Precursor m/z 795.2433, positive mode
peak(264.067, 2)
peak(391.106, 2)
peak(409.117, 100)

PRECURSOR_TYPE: [2M+Na]+
Anyone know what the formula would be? C23H18N2O4
Product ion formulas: 409.117 C23H18N2NaO4+
Instrument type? Bruker timsTOF Pro 2
Collision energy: 60 eV
Collision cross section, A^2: 272.6
